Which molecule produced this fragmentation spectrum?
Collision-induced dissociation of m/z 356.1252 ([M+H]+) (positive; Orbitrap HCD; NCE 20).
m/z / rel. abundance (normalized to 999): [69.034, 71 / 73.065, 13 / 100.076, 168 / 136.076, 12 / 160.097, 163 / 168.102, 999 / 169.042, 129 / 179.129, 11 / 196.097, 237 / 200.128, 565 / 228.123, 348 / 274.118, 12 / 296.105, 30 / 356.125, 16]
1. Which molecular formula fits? C17H22ClNO5
2. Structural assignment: COC(=O)C1CC(OC)CN1C(=O)C(C)(C)Oc1ccc(Cl)cc1
3. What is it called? methyl 1-(2-(4-chlorophenoxy)-2-methylpropanoyl)-4-methoxypyrrolidine-2-carboxylate
